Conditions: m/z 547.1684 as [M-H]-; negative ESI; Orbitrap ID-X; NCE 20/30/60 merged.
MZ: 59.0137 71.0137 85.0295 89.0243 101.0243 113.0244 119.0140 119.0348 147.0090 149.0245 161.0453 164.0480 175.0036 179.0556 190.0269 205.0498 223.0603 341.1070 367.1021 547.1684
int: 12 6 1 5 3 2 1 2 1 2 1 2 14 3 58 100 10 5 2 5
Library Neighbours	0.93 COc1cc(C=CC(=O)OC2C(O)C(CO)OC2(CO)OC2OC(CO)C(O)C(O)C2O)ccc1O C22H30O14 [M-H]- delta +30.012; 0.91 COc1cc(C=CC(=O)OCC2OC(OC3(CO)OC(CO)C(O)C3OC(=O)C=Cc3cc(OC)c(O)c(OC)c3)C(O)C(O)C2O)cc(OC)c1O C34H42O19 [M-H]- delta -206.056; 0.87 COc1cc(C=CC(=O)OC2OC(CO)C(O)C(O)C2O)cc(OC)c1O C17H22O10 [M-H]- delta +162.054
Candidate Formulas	C23H32ClF3N6S2 (-2.5 ppm), C23H32O15 (+2.8 ppm), C21H28N10O4S2 (+3.7 ppm), C32H26FN4O2P (-3.8 ppm), C20H30ClFN8O5S (+4.4 ppm); 298 CHNOPSFCl formulas within 5 ppm
Formula	C23H32O15
Groups	ester; phenol; alcohol; methoxy; glycoside; benzene ring
Name	Sibiricose A6
Smiles	C1(CO)OC(CO)(OC2OC(CO)C(O)C(O)C2O)C(OC(=O)C=Cc2cc(OC)c(O)c(OC)c2)C1O
Main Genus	Polygala
